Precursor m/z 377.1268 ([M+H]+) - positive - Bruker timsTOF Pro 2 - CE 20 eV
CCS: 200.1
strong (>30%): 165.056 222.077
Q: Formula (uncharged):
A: C19H21ClN2O4
Q: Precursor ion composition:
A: C19H22ClN2O4+
Q: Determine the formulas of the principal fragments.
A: 222.077 C11H12NO4+, 165.056 C9H9O3+
Q: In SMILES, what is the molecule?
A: Clc1ccc(C)c(CNC(=O)CNC(=O)c2ccc(OC)c(OC)c2)c1
